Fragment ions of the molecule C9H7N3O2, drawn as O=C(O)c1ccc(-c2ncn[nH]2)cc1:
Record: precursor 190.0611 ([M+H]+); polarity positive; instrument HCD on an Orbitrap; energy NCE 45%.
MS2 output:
**MINOR (below 5%)** 117.0446
**INTERMEDIATE (5-30%)** 43.0289 65.0383 77.0383 [C6H5+] 91.0540 92.0492 105.0446 117.0571 144.0556 [C8H6N3+] 148.0393 172.0505 [C9H6N3O+] 190.0612 [C9H8N3O2+]
**DOMINANT (above 30% of base peak)** 95.0489 [C6H7O+] 104.0493 119.0602 146.0712 [C8H8N3+]
